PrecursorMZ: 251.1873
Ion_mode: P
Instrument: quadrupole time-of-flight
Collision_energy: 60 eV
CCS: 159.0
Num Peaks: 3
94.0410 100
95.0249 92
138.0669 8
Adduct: [M+H]+
Formula: C13H22N4O
Name: N-[2-(3,5-dimethylpiperidin-1-yl)ethyl]-1H-pyrazole-3-carboxamide
Smiles: CC1CC(C)CN(CCNC(=O)c2cc[nH]n2)C1
